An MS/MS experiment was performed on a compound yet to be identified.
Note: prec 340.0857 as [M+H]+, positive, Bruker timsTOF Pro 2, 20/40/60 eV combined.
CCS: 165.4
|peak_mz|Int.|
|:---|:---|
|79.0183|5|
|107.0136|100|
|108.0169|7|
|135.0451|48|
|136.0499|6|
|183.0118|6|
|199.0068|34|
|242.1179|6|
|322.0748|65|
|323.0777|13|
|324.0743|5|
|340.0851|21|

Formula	C15H17NO6S
Smiles	O=C(O)C1CC2CCC1N2S(=O)(=O)c1cccc2c1OCCO2
